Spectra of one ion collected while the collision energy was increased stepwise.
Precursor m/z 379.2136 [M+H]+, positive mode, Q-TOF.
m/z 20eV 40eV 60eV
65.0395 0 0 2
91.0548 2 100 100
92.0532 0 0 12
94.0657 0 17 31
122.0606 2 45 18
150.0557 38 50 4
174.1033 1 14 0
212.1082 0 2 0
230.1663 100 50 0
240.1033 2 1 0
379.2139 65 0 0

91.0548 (C7H7+) becomes the base peak at high energy, while 230.1663 (C14H20N3+) holds that role at low energy.
Peak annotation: 230.1663 C14H20N3+, 174.1033 C10H12N3+, 150.0557 C8H8NO2+, 122.0606 C7H8NO+, 94.0657 C6H8N+, 91.0548 C7H7+
Give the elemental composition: C22H26N4O2
Report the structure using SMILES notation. Cc1ccn(CC(=O)Nc2cc(C(C)(C)C)nn2Cc2ccccc2)c(=O)c1
